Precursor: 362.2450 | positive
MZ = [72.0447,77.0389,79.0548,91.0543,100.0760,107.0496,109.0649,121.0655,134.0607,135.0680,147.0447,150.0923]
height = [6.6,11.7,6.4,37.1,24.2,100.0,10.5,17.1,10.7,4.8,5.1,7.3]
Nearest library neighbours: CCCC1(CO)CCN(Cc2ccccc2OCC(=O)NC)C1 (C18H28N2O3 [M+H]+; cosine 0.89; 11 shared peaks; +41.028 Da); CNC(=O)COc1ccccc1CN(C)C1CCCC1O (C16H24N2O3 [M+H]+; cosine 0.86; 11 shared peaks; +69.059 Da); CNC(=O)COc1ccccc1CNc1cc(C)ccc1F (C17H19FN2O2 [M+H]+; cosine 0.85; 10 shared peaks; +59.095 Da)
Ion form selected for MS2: [M+H]+
Formula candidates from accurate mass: C13H31N9OS (+1.4 ppm), C20H31N3O3 (+3.3 ppm), C20H34ClF2N (+8.1 ppm); 20 CHNOPSFCl formulas within 10 ppm
Which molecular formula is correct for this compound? C20H31N3O3
What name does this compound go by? N-methyl-2-(2-{[(3S)-3-[(morpholin-4-yl)methyl]piperidin-1-yl]methyl}phenoxy)acetamide
Which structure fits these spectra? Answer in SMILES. CNC(=O)COc1ccccc1CN1CCCC(CN2CCOCC2)C1
Instrument: Bruker timsTOF Pro 2
CE: 60 eV
CCS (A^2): 185.6
